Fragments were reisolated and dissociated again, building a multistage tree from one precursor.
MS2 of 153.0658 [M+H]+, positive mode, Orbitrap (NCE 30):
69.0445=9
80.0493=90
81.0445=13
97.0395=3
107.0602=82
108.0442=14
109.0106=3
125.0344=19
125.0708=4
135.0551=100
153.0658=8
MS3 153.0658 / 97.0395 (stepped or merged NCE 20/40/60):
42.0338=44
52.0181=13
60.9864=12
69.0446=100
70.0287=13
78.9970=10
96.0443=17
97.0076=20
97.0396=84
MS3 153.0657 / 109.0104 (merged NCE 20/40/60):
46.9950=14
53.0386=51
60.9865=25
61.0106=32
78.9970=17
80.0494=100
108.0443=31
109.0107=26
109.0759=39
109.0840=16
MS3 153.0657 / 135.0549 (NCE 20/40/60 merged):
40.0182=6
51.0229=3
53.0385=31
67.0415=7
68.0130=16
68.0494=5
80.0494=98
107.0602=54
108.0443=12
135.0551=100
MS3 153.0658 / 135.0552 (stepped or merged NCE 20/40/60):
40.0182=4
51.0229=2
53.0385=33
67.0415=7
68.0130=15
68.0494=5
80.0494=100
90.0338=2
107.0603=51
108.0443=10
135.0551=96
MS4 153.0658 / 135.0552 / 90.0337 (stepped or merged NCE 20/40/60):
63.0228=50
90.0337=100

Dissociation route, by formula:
C7H9N2O2+, minus C3H4O gives C4H5N2O+
C7H9N2O2+, minus H2O gives C7H7N2O+, minus CH3NO gives C6H4N+
formula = C7H8N2O2
smiles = O=C(O)c1cn[nH]c1C1CC1
